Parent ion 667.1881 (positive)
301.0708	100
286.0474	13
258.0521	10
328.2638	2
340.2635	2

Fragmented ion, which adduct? [M+H]+. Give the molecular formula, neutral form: C30H34O17. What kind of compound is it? Phenylpropanoids and polyketides > Flavonoids > Flavonoid glycosides. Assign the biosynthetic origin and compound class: Shikimates and Phenylpropanoids / Flavonoids / Flavones. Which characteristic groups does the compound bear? ester, phenol, alcohol, methoxy, glycoside, benzene ring. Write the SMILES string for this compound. COc1ccc(-c2cc(=O)c3c(O)cc(OC4OC(CO)C(O)C(O)C4OC4OC(COC(C)=O)C(O)C(O)C4O)c(O)c3o2)cc1. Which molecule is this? 7-[2-O-(6-O-Acetyl-beta-D-allopyranosyl)-beta-D-glucopyranosyloxy]-5,8-dihydroxy-4'-methoxyflavone. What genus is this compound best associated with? Sideritis. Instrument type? Orbitrap ID-X. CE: merged NCE 20/30/60.
